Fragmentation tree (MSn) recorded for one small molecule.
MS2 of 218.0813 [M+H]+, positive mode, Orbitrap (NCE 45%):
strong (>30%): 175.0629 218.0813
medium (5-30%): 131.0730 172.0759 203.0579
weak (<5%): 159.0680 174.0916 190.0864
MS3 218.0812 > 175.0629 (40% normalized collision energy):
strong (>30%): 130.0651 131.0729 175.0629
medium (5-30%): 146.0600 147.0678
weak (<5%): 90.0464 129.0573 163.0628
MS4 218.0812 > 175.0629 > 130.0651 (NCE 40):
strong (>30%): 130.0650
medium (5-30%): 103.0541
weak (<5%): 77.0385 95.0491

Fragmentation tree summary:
C12H12NO3+ -(C2H3O)-> C10H9NO2+ -(CHO2)-> C9H8N+
Formula:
C12H11NO3
Deduced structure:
c1cc(OC)cc2c(C(=O)O)cc(C)nc12
Library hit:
6-methoxy-2-methylquinoline-4-carboxylic acid
